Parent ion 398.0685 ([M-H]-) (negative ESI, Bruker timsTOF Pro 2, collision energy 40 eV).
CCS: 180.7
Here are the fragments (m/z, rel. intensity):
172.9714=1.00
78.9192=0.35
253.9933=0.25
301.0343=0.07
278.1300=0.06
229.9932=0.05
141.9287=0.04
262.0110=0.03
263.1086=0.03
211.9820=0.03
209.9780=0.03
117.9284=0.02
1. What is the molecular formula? C17H20BrF2N3O
2. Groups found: amide; benzene ring; pyrazole; aryl bromide
3. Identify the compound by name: 4-bromo-N-(1,1-difluoro-4-phenylbutan-2-yl)-3-ethyl-N-methyl-1H-pyrazole-5-carboxamide
4. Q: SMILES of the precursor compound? CCc1n[nH]c(C(=O)N(C)C(CCc2ccccc2)C(F)F)c1Br
